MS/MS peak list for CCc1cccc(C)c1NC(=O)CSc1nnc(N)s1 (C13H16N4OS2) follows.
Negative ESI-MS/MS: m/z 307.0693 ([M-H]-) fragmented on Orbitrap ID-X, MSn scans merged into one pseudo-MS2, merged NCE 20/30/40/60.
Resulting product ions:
BIG PEAKS (> 30 %) at m/z 57.9753 [CNS-]; 66.0096; 71.9675 [C2OS-]; 72.9753 [C2HOS-]; 207.0720; 208.0799 [C11H14NOS-]; 307.0683 [C13H15N4OS2-].
MID-SIZE PEAKS (5–30 %) at m/z 41.9983 [CNO-]; 60.9753; 97.9814 [C2N3S-]; 134.0975 [C9H12N-].
SMALL PEAKS (≤ 5 %) at m/z 41.0141; 44.9803 [CHS-]; 99.9970 [C2H2N3S-]; 130.9613 [C2HN3S2-]; 151.0586.
